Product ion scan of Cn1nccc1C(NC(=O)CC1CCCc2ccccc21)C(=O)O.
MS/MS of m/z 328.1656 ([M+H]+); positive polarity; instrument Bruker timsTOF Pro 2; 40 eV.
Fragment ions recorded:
abundant at m/z 95.0605 / 131.0860.
less abundant at m/z 83.0606 / 110.0714.
low abundance at m/z 91.0544 / 123.0556.
